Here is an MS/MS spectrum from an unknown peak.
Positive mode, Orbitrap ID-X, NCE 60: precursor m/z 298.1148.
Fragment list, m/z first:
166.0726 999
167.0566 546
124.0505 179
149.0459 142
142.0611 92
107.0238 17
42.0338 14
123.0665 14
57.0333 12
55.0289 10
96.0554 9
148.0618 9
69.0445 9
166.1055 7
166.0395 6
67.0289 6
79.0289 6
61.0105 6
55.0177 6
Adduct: [M]+
Precursor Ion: C11H16N5O5+
Fragments: 166.0726 C6H8N5O+; 149.0459 C6H5N4O+
Neutral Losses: C5H8O4 (an anhydropentose) to 166.0726
Formula: C11H16N5O5+
Class: Nucleosides, nucleotides, and analogues > Purine nucleosides
Smiles: Cn1c[n+](C2OC(CO)C(O)C2O)c2[nH]c(N)nc(=O)c21
